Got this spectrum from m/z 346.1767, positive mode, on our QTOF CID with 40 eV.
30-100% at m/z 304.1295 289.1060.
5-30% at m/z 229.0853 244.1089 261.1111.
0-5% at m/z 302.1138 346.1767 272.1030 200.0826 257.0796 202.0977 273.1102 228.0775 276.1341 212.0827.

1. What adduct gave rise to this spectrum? [M+H]+
2. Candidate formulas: C11H23N9O2S (-0.3 ppm), C18H23N3O4 (+1.6 ppm), C16H25F2N3OS (+2.3 ppm), C15H27ClF3NO2 (+3.4 ppm); 47 CHNOPSFCl formulas within 10 ppm
3. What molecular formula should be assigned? C18H23N3O4
4. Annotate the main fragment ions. 304.1295 C15H18N3O4+, 289.1060 C14H15N3O4+, 244.1089 C13H14N3O2+
5. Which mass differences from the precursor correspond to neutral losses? C3H6 (propene) to 304.1295
6. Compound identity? methyl 3-[3-methoxy-4-(propan-2-yloxy)phenyl]-5H,6H,7H,8H-[1,2,4]triazolo[4,3-a]pyridine-7-carboxylate
7. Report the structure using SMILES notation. COC(=O)C1CCn2c(nnc2-c2ccc(OC(C)C)c(OC)c2)C1
